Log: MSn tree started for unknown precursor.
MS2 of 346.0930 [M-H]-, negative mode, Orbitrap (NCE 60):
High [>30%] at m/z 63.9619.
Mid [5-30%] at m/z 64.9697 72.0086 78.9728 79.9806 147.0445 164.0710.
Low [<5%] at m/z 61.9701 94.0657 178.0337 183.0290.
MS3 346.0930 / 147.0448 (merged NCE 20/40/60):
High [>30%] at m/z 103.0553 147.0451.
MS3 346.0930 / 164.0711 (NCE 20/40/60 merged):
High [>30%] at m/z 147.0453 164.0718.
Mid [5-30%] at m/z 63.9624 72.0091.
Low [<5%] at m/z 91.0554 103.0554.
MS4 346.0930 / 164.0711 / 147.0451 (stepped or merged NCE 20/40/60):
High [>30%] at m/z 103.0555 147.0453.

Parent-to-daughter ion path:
C15H18F2NO4S-, minus C6H11F2NO2S gives C9H7O2-
C15H18F2NO4S-, minus C6H8F2O2S gives C9H10NO2-, minus H3N gives C9H7O2-
Anyone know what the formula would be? C15H19F2NO4S. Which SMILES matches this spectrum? O=C(O)C(Cc1ccccc1)NS(=O)(=O)CC1CCCC1(F)F.
